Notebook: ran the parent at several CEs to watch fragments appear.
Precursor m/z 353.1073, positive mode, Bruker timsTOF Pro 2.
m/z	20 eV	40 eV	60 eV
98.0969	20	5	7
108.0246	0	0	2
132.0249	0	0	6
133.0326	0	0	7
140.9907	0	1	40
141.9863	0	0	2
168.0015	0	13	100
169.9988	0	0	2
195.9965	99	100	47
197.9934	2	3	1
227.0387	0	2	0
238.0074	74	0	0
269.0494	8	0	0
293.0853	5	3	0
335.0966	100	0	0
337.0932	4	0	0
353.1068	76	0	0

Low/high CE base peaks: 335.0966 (C17H17ClFN2O2+) / 168.0015 (C8H4ClFN+).
Which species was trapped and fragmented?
[M+H]+
Molecular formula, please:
C17H18ClFN2O3
Annotated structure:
Cc1onc(-c2c(F)cccc2Cl)c1C(=O)N(C)C1CCCC1O
